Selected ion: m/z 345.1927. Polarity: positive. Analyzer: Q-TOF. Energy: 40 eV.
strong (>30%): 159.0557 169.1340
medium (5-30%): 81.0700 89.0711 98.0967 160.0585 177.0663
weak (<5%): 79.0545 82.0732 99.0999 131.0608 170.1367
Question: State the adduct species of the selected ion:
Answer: [M+H]+
Question: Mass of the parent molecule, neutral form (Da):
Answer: 344.1848
Question: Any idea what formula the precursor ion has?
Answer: C18H25N4O3+
Question: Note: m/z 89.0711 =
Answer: C3H9N2O+
Question: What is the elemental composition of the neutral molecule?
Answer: C18H24N4O3
Question: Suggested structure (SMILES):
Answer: CCNC(=O)NC1CCC(OC(=O)c2cn3ccc(C)cc3n2)CC1
